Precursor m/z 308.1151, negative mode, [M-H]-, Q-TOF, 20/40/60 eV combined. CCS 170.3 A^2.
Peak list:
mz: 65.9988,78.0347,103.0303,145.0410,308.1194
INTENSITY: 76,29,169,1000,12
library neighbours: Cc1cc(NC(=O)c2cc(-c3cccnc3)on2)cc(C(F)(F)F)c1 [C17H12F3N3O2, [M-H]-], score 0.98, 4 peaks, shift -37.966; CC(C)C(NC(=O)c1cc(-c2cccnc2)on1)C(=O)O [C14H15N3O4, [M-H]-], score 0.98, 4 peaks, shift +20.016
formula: C16H15N5O2
fragments: 145.0410 C8H5N2O-, 103.0303 C6H3N2-, 65.9988 C3NO-
rdbe: 12
smiles: c1ccncc1-c1cc(C(=O)N2CCCC2c2ncc[nH]2)no1
